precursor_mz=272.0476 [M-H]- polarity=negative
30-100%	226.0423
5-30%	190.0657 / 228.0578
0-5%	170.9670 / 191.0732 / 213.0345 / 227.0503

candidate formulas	C11H10F3N3S (+0.5 ppm), C10H12ClF4NO (+1.9 ppm), C15H12ClNO2 (-2.9 ppm); 18 CHNOPSFCl formulas within 5 ppm
formula	C15H12ClNO2
name	carprofen
smiles	CC(C(=O)O)c1ccc2c(c1)[nH]c1ccc(Cl)cc12
instrument	Orbitrap ID-X
collision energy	60% (normalized)
